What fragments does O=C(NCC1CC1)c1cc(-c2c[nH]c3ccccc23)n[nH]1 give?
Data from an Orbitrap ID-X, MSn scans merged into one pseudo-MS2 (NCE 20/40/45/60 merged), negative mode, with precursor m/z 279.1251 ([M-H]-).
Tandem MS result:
279.1243 92 C16H15N4O-
182.0721 7 C11H8N3-
154.0662 12
152.0504 7
141.0457 100
116.0505 24 C8H6N-
65.0143 14 C3HN2-
64.0066 3 C3N2-
